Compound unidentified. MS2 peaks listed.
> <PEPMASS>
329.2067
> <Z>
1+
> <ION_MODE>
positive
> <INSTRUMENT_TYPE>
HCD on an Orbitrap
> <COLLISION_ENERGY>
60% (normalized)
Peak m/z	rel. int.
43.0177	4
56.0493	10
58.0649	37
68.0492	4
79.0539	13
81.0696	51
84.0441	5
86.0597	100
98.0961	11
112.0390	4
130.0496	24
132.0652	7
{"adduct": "[M+H]+", "formula": "C16H28N2O5", "smiles": "CCCCOC1CC(NC(=O)N2CCOC(C(=O)O)C2)C1(C)C"}
